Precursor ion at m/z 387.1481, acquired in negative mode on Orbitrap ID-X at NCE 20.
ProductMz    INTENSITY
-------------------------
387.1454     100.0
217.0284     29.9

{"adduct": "[M-H]-", "formula": "C21H25ClN2O3", "precursor_ion": "C21H24ClN2O3-", "class": "Benzenoids > Benzene and substituted derivatives > Benzylethers", "name": "Bepotastine", "smiles": "O=C(O)CCCN1CCC(OC(c2ccc(Cl)cc2)c2ccccn2)CC1"}
